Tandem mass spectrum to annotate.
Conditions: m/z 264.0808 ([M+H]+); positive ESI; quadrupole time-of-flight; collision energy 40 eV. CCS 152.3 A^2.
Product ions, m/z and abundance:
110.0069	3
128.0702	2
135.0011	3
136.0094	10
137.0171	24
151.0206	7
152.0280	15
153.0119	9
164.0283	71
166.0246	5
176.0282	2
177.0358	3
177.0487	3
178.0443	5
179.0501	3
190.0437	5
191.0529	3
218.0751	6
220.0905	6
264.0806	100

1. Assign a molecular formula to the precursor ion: C12H14N3O2S+
2. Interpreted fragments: 220.0905 C11H14N3S+; 218.0751 C11H12N3S+; 190.0437 C9H8N3S+; 178.0443 C8H8N3S+; 164.0283 C7H6N3S+; 152.0280 C6H6N3S+; 137.0171 C6H5N2S+; 136.0094 C6H4N2S+
3. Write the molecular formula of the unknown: C12H13N3O2S
4. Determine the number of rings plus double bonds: 8
5. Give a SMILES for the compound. O=C(O)C1CCCN(c2ncnc3ccsc23)C1
6. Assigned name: 1-{thieno[3,2-d]pyrimidin-4-yl}piperidine-3-carboxylic acid
